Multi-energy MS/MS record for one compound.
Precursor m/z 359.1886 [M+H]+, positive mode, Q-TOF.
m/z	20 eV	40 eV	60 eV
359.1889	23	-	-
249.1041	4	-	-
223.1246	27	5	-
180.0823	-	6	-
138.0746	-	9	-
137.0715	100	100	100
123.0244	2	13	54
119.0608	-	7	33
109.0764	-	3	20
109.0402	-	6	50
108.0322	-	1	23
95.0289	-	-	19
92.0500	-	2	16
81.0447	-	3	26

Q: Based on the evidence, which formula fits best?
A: C19H23FN4O2
Q: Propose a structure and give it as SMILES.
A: CCCc1[nH]ncc1C(=O)N1CCCN(C(=O)c2ccc(F)cc2)CC1
